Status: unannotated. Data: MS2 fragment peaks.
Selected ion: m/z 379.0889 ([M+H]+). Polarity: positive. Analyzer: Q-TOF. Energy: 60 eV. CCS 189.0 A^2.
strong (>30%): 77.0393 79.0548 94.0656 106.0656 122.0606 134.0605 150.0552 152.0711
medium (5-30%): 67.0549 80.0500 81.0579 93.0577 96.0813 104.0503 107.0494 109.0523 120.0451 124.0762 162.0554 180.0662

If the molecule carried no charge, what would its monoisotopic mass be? 378.0805. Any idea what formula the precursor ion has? C18H20ClN2O3S+. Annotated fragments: 152.0711 C8H10NO2+, 150.0552 C8H8NO2+, 122.0606 C7H8NO+, 106.0656 C7H8N+, 94.0656 C6H8N+. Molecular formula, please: C18H19ClN2O3S. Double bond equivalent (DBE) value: 10. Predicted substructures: amide; thioether; benzene ring; aryl chloride. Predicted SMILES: O=C(c1coc(C2CCOCC2)n1)N1CCCSc2ccc(Cl)cc21.
